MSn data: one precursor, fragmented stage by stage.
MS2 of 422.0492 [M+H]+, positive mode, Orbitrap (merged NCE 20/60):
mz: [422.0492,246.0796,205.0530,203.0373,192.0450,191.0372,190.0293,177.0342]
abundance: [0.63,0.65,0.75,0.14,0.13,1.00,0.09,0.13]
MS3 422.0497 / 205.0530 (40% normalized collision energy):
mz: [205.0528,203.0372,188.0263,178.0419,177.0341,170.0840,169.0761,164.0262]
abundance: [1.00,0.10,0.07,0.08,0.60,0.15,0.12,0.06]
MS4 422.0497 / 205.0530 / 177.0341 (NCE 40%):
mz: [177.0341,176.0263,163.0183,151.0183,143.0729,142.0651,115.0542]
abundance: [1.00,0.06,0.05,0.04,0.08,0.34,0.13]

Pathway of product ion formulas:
C19H18Cl2N3O2S+, minus C8H8ClNO2S gives C11H10ClN2+, minus CH2N gives C10H8ClN+
- Neutral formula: C19H17Cl2N3O2S
- Proposed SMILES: O=S(=O)(c1ccc(Cl)cc1)N1CCN(c2ccnc3cc(Cl)ccc23)CC1
